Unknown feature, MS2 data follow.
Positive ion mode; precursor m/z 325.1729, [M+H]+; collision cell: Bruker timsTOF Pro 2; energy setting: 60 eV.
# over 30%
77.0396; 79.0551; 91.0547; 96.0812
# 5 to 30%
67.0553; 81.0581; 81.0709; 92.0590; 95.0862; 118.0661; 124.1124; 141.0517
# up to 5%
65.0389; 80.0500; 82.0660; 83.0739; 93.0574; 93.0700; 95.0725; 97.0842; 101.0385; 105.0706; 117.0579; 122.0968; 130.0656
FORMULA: C17H22F2N2O2
SMILES: O=C(NC(c1ccccc1)C(F)F)N1CCC(O)CC12CCC2
NAME: N-(2,2-difluoro-1-phenylethyl)-8-hydroxy-5-azaspiro[3.5]nonane-5-carboxamide
